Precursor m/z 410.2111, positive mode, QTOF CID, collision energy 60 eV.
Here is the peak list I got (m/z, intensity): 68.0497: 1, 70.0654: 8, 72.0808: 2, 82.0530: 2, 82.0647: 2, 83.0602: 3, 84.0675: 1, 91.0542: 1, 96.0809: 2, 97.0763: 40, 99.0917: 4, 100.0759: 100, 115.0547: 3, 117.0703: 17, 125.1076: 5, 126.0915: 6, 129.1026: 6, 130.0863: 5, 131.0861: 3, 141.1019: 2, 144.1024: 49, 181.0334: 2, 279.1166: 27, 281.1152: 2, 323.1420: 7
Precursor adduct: [M+H]+. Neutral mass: 409.2035. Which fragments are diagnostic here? 100.0759 = methylene-morpholinium. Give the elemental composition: C20H31N3O4S. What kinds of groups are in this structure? alcohol, tertiary amine, sulfonamide, benzene ring, piperazine, morpholine. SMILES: c1c(S(=O)(=O)N2CCN(CC(O)CN3CCOCC3)CC2)ccc2c1CCC2. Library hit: 1-[4-(2,3-dihydro-1H-indene-5-sulfonyl)piperazin-1-yl]-3-(morpholin-4-yl)propan-2-ol.
